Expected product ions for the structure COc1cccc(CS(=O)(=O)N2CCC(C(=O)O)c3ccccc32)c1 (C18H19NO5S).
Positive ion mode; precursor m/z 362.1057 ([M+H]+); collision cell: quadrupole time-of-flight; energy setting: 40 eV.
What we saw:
over 30%:
105.0708, 119.0467, 134.0600, 134.0628, 188.0678, 190.1206, 294.1122, 294.1186
5 to 30%:
79.0539, 91.0527, 106.0646, 133.0646, 167.0832, 188.0705, 221.0939, 223.0732, 277.0828, 294.0902, 312.1213
Collision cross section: 182.8
